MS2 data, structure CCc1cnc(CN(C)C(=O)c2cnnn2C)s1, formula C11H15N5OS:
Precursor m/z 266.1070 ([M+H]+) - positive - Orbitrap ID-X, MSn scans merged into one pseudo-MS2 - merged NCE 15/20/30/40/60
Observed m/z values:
strong (>30%): 99.0261 126.0371 266.1072
medium (5-30%): 44.9793 55.0541 58.9949 65.0384 70.9949 82.0285 157.0794 238.1009
weak (<5%): 73.0106 82.0649 84.0554 93.0572 97.0104 114.0371 141.0770 167.0638 195.0588
